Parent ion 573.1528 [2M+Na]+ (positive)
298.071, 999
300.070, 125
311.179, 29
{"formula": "C14H14ClN3O", "precursor_ion": "C28H28Cl2N6NaO2+", "rdbe": "9", "instrument": "Bruker timsTOF Pro 2", "collision_energy": "20 eV", "ccs": "242.9"}
